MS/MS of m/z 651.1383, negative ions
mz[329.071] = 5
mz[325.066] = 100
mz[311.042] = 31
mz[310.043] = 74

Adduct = [2M-H]-
Formula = C17H14N2O3S
Instrument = Bruker timsTOF Pro 2
Collision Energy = 40 eV
Ccs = 257.1
